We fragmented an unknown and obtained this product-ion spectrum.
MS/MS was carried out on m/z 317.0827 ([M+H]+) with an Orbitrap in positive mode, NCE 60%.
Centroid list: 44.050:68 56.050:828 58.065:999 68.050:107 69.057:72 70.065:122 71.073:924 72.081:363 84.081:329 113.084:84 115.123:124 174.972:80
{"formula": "C14H18Cl2N2O2", "smiles": "CCN1CCN(C(=O)COc2ccc(Cl)cc2Cl)CC1"}
